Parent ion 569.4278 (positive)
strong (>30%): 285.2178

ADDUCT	[2M+H]+
FORMULA	C15H28N2O3
FRAGMENTS	285.2178 C15H29N2O3+
INSTRUMENT	Bruker timsTOF Pro 2
COLLISION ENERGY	20 eV
CCS	254.5
